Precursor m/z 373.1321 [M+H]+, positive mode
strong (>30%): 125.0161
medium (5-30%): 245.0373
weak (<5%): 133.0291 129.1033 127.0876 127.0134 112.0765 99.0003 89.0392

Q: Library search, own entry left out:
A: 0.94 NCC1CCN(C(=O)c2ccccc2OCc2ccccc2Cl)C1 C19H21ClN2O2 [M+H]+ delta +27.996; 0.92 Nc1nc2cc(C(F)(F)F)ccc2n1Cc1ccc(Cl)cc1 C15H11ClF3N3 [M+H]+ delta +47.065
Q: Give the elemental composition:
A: C20H21ClN2O3
Q: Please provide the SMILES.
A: O=C(c1ccccc1OCc1ccccc1Cl)N1CCC(C(N)=O)CC1
Q: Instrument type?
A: Bruker timsTOF Pro 2
Q: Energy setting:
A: 40 eV
Q: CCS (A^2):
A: 183.3
